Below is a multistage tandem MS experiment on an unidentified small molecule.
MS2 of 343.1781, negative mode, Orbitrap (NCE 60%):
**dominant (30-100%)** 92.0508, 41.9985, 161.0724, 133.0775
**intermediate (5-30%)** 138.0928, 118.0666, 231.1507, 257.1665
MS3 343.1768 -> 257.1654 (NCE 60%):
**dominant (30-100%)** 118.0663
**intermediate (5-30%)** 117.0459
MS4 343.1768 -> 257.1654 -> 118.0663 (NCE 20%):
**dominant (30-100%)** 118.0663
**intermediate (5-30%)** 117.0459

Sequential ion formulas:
C18H23N4O3- -(C2H2N2O2)-> C16H21N2O- -(C8H13NO)-> C8H8N-
{"adduct": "[M-H]-", "formula": "C18H24N4O3", "smiles": "CC1(c2cccc(NC(=O)CCC3CCNCC3)c2)NC(=O)NC1=O"}
